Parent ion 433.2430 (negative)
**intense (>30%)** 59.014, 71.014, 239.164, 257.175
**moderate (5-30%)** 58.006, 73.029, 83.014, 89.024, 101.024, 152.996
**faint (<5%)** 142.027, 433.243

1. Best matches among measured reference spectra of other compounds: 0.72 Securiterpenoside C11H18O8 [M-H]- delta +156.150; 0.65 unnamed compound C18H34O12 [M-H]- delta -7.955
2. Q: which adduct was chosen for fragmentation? [M-H]-
3. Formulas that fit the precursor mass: C21H38O9 (-3.0 ppm), C24H41Cl2FO (-3.6 ppm), C18H33ClF2N8 (+4.1 ppm), C20H39ClN4O2S (+4.7 ppm); 41 CHNOPSFCl formulas within 5 ppm
4. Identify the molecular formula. C21H38O9
5. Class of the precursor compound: Fatty Acyls / Fatty acyl glycosides
6. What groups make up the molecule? carboxylic acid; ketone; alcohol; methoxy; glycoside
7. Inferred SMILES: COCC1OC(OC(CCCCCC(C)=O)CCCCCC(=O)O)C(O)C(O)C1O
8. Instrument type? Orbitrap ID-X
9. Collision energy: NCE 45
